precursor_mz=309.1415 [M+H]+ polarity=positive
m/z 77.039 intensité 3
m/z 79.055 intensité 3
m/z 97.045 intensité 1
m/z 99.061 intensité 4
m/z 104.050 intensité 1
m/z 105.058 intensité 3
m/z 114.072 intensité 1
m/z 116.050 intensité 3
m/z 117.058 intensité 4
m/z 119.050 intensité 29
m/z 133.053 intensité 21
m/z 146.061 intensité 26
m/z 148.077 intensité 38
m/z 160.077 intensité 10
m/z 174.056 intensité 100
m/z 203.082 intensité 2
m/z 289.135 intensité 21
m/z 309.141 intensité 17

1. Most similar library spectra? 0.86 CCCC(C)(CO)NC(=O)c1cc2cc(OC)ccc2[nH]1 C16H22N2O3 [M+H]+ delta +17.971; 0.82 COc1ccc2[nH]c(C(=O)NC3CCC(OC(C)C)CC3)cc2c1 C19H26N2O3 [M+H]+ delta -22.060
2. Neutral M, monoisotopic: 308.1336
3. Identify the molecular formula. C16H18F2N2O2
4. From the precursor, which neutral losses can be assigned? FH (hydrogen fluoride) to 289.135
5. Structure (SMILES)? COc1ccc2[nH]c(C(=O)NCC3CCCC3(F)F)cc2c1
6. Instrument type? Bruker timsTOF Pro 2
7. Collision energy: 20/40/60 eV combined
8. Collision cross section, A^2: 172.2
